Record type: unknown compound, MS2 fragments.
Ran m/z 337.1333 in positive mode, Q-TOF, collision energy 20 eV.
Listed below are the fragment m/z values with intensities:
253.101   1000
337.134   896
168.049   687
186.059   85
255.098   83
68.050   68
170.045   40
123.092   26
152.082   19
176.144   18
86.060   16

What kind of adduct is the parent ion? [M+H]+. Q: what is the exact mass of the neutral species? 336.1256. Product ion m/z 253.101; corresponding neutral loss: C3H4N2O. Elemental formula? C15H20N4O3S. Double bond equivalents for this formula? 8. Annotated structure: C1(c2nc(C)no2)CC(O)CN1C(=O)c1csc(CC(C)C)n1. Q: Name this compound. (3S,5R)-5-(3-methyl-1,2,4-oxadiazol-5-yl)-1-[2-(2-methylpropyl)-1,3-thiazole-4-carbonyl]pyrrolidin-3-ol.
